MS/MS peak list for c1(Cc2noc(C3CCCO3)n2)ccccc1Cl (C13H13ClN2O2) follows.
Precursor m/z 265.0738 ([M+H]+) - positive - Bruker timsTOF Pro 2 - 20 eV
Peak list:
# MZ	rel. int.
265.0741	0.37
195.0326	0.07
167.0376	0.40
132.0691	0.11
125.0162	0.82
71.0495	1.00
CCS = 153.3
